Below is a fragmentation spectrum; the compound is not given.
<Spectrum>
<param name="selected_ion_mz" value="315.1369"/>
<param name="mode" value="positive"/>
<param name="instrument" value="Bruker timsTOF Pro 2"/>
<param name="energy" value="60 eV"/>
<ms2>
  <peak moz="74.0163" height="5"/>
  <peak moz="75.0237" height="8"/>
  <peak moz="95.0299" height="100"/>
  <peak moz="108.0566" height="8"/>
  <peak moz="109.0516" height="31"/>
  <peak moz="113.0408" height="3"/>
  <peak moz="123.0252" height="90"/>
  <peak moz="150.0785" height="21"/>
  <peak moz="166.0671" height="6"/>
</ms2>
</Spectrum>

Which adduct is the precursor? [M+H]+. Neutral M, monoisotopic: 314.1291. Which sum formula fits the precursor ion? C15H16FN6O+. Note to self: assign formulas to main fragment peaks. 166.0671 C9H9FNO+, 123.0252 C7H4FO+, 95.0299 C6H4F+. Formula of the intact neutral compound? C15H15FN6O. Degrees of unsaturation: 11. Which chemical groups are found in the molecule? amide; aniline nitrogen; benzene ring; pyrimidine; aryl fluoride. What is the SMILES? Cc1cc(NCCNC(=O)c2cccc(F)c2)n2ncnc2n1. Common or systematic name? 3-fluoro-N-[2-({5-methyl-[1,2,4]triazolo[1,5-a]pyrimidin-7-yl}amino)ethyl]benzamide.
